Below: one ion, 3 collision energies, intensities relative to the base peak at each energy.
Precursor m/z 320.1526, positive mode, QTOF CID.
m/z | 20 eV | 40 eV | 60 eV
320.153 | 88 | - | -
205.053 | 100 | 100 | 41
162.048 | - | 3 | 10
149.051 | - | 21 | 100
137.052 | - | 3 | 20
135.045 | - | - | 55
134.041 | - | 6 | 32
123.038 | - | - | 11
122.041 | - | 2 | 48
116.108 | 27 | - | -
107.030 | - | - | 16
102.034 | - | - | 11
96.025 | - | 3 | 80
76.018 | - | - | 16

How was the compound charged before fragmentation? [M+H]+
Assign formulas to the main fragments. 205.053 C9H6FN4O+; 162.048 C8H5FN3+; 116.108 C6H14NO+; 96.025 C5H3FN+; 76.018 C5H2N+
Molecular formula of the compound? C15H18FN5O2
What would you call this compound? N-[1-(3-fluoropyridin-2-yl)-1H-pyrazol-3-yl]-3-(propan-2-yloxy)azetidine-1-carboxamide
Suggested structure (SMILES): CC(C)OC1CN(C(=O)Nc2ccn(-c3ncccc3F)n2)C1
